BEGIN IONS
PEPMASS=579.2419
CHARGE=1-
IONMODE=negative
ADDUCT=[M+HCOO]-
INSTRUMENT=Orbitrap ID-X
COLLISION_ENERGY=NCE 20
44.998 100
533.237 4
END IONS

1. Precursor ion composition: C31H33F2N4O5-
2. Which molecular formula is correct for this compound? C30H32F2N4O3
3. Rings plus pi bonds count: 16
4. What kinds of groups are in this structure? lactam, methoxy, benzene ring, imidazole, aryl fluoride
5. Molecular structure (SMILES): COC1CCC(n2c(C3CCCC(=O)N3c3ccc(F)c(F)c3)nc3cc(-c4c(C)noc4C)ccc32)CC1
6. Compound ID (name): Inobrodib
